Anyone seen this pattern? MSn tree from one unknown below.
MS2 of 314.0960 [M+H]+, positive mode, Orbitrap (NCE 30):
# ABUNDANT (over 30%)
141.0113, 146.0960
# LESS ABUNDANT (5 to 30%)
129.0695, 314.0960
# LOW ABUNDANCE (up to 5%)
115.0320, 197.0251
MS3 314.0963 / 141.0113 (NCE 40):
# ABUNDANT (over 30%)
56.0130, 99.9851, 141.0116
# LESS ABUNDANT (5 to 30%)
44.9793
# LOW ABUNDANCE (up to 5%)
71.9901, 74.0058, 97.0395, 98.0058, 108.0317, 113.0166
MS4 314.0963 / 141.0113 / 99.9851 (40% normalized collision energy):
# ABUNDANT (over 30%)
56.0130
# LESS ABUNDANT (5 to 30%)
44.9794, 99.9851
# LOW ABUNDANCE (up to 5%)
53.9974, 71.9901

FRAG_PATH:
C16H16N3O2S+, minus C11H11NO gives C5H5N2OS+, minus C2H3N gives C3H2NOS+
Formula	C16H15N3O2S
Name	(5S,7aS)-2-(3-methyl-1,2-thiazol-5-yl)-5-phenyl-hexahydro-1H-pyrrolo[1,2-c]imidazole-1,3-dione
Smiles	c1cccc(C2CCC3C(=O)N(c4cc(C)ns4)C(=O)N32)c1
